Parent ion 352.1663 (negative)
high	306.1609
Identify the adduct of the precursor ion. [M+HCOO]-. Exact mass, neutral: 307.1685. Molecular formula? C19H21N3O. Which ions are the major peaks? 306.1609 C19H20N3O-. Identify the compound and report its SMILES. n1c(-c2ccc(C)c(NC(=O)CCC)c2)[nH]c2cc(C)ccc12. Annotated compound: N-[2-METHYL-5-(6-METHYL-1H-1,3-BENZODIAZOL-2-YL)PHENYL]BUTANAMIDE. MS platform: Orbitrap ID-X. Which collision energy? NCE 15%.
